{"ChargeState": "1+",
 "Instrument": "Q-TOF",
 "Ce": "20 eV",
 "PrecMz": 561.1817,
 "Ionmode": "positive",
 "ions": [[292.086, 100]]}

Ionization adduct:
[2M+Na]+
Molecule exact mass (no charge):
269.0964
Which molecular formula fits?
C15H12FN3O
